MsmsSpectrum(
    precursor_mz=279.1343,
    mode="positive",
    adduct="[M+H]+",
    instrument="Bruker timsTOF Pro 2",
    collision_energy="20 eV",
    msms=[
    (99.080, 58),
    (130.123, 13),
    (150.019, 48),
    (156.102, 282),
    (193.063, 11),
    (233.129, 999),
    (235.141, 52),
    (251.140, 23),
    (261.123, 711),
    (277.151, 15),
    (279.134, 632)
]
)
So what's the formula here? C14H18N2O4. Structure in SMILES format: CN(CC1CCOCC1)C(=O)c1ccc(C(=O)O)nc1. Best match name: 5-{methyl[(oxan-4-yl)methyl]carbamoyl}pyridine-2-carboxylic acid.
